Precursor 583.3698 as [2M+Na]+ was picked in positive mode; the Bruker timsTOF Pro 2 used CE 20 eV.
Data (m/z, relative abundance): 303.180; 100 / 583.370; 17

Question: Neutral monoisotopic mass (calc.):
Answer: 280.1899
Question: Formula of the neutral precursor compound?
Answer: C14H24N4O2
